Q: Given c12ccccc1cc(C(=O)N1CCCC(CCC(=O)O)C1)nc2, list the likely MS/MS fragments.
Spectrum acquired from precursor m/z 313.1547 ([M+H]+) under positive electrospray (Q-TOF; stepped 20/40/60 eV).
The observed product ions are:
strong (>30%): 128.0507 [C9H6N+] 156.0455 [C10H6NO+] 313.1554 [C18H21N2O3+]
medium (5-30%): 146.0611 [C9H8NO+] 295.1446 [C18H19N2O2+]
weak (<5%): 101.0392 174.0559
